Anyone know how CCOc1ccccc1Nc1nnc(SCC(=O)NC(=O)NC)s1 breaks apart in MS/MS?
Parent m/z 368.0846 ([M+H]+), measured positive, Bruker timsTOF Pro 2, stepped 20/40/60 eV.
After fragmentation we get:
85.970 11 (C2NOS+)
93.034 6 (C6H5O+)
105.045 5
108.045 4 (C6H6NO+)
115.050 4 (C4H7N2O2+)
120.045 14 (C7H6NO+)
133.040 9
134.048 16
136.040 11
152.017 54
158.002 6
162.071 4
180.048 17
294.037 15 (C12H12N3O2S2+)
337.043 100 (C13H13N4O3S2+)
339.040 10
